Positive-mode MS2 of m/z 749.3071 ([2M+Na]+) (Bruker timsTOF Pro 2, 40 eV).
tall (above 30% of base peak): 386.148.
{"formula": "C21H21N3O3", "fragments": "386.148 C21H21N3NaO3+"}
